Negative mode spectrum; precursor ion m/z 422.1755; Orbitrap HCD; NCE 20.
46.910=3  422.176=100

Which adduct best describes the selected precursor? [M-H]-. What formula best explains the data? C20H29N3O5S.
